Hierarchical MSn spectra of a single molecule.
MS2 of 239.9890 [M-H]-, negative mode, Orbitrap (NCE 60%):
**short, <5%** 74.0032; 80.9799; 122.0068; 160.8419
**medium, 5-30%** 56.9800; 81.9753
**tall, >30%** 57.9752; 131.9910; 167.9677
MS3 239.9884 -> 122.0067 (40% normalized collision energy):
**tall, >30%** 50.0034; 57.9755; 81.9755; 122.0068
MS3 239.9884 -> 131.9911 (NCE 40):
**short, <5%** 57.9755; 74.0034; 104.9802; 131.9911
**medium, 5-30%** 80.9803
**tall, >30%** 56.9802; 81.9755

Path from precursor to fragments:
C10H7ClNO2S- -(C3H5ClO2)-> C7H2NS-
Formula: C10H8ClNO2S
Name: 3-(5-chloro-1,3-benzothiazol-2-yl)propanoic acid
Smiles: O=C(O)CCc1nc2cc(Cl)ccc2s1
